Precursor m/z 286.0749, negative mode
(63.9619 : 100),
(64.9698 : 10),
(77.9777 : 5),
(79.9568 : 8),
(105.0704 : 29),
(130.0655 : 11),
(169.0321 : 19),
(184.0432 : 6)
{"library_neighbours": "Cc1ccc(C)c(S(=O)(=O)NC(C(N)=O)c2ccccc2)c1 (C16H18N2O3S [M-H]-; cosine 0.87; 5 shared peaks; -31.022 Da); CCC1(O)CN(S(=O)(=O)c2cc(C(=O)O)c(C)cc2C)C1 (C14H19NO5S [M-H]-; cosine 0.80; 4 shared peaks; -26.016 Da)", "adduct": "[M-H]-", "formula": "C12H17NO5S", "fragments": "169.0321 C8H9O2S-, 105.0704 C8H9-, 63.9619 O2S-", "groups": "carboxylic acid; methoxy; sulfonamide; benzene ring", "smiles": "COCC(NS(=O)(=O)c1ccc(C)cc1C)C(=O)O", "instrument": "Orbitrap ID-X", "collision_energy": "60% (normalized)"}
